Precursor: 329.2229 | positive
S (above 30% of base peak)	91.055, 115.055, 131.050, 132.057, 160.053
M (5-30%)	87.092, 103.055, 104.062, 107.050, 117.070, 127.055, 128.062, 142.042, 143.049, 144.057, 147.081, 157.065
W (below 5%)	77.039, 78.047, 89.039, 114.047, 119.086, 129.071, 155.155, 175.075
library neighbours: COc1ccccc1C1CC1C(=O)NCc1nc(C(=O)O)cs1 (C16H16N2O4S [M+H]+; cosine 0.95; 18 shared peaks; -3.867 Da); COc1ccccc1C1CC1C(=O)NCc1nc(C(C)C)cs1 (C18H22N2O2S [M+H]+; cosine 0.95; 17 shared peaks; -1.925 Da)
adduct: [M+H]+
neutral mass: 328.2151
formula: C20H28N2O2
diagnostic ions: 91.055 = benzyl/tropylium
smiles: N1(C2CCCC2)CCN(C(=O)C2CC2c2ccccc2OC)CC1
instrument: Bruker timsTOF Pro 2
collision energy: 60 eV
ccs: 180.2
